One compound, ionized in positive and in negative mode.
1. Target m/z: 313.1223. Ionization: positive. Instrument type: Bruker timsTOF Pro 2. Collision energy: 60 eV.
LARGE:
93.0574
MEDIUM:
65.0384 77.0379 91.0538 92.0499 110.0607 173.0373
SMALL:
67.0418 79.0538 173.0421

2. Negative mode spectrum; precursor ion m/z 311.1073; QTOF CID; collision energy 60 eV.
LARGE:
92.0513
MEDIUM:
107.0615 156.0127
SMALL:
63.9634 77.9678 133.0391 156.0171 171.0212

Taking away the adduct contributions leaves 312.1150 from 313.1223 as [M+H]+, 312.1146 from 311.1073 as [M-H]-.
- Neutral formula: C14H20N2O4S
- Label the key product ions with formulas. from the [M+H]+ precursor, 173.0373 C6H9N2O2S+; 110.0607 C6H8NO+; 93.0574 C6H7N+; 92.0499 C6H6N+; 77.0379 C6H5+
- Resolved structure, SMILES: Cc1ccc(S(=O)(=O)NC2CC(O)C23CCOCC3)cn1
